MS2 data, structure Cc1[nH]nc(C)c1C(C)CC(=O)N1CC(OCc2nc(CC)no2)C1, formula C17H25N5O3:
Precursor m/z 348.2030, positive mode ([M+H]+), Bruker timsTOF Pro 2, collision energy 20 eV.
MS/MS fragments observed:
[123.0921, 1.00];[156.1136, 0.04];[165.1028, 0.12];[184.1084, 0.07];[226.1190, 0.19];[348.2032, 0.51]
Collision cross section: 178.3
